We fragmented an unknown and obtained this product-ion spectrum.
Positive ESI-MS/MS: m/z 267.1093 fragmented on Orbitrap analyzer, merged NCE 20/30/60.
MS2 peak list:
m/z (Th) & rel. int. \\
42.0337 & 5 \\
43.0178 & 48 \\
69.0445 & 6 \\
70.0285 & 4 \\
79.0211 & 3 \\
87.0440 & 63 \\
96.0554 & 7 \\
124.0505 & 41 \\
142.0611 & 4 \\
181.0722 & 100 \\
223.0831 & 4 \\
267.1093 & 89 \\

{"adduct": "[M+H]+", "formula": "C11H14N4O4", "name": "Doxofylline", "smiles": "O1CCOC1Cn1cnc2c1c(=O)n(C)c(=O)n2C"}
